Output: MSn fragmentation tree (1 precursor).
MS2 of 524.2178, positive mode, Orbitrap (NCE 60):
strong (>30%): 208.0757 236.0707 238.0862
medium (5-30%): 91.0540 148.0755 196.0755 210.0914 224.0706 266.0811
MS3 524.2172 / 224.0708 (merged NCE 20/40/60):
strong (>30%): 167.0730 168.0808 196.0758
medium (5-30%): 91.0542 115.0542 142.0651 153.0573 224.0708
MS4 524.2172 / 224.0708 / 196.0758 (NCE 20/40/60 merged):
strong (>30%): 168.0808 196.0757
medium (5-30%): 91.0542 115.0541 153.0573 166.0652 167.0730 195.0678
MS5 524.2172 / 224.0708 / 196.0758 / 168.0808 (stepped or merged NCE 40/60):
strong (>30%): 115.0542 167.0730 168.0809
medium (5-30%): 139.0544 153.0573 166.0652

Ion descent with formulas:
C31H30N3O5+, minus C17H20N2O3 gives C14H10NO2+, minus CO gives C13H10NO+, minus CO gives C12H10N+
Q: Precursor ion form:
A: [M+H]+
Q: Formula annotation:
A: C31H29N3O5
Q: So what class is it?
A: Organoheterocyclic compounds > Diazanaphthalenes > Benzodiazines
Q: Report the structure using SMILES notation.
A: COc1ccc(C2Nc3cccc(O)c3C(=O)N2Cc2ccccc2)cc1COc1ccc(NC(C)=O)cc1
